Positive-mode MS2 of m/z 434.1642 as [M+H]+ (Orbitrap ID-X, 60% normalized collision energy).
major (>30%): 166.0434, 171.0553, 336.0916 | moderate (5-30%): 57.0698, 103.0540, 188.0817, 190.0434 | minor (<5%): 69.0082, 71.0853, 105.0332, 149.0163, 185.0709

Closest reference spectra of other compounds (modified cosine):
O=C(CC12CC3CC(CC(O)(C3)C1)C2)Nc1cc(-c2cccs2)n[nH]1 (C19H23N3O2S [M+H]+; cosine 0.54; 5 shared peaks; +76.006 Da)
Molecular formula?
C23H23N5O2S
For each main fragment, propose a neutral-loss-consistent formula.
336.0916 C17H14N5OS+; 190.0434 C9H8N3S+; 171.0553 C10H7N2O+; 166.0434 C7H8N3S+; 57.0698 C4H9+
Proposed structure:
CC(C)(C)CC(=O)Nc1cc(-c2cccs2)nn1-c1nc(=O)cc(-c2ccccc2)[nH]1
